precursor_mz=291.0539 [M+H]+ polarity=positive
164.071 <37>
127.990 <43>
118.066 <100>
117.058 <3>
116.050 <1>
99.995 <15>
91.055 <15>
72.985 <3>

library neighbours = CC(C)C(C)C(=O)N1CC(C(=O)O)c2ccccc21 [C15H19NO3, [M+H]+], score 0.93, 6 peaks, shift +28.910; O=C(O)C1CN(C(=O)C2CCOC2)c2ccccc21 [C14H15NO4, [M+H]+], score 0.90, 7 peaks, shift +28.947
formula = C14H11ClN2O3
groups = carboxylic acid; amide; benzene ring; aryl chloride
smiles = O=C(O)C1CN(C(=O)c2cc(Cl)c[nH]2)c2ccccc21
instrument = Bruker timsTOF Pro 2
collision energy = 20/40/60 eV combined
ccs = 161.9
